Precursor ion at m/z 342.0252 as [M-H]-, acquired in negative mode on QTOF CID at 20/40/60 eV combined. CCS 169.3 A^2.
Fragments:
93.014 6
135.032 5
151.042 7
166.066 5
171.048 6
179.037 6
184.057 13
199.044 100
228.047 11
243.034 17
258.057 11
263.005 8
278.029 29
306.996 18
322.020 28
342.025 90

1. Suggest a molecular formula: C14H11F2NO5S
2. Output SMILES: COc1cc(F)cc(F)c1S(=O)(=O)Nc1ccc(C(=O)O)cc1
3. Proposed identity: 4-(2,4-difluoro-6-methoxybenzenesulfonamido)benzoic acid
